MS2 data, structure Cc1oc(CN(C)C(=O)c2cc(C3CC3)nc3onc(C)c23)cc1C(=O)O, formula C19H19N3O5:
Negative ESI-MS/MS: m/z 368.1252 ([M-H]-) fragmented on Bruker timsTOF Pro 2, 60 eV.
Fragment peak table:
m/z;相対強度
90.036;99
93.035;126
103.042;97
131.036;72
132.045;999
133.053;525
134.062;89
146.062;275
171.055;84
173.071;132
185.034;62
187.051;363
188.071;54
199.049;64
201.067;244
201.073;194
202.075;190
213.066;191
221.075;74
265.094;55
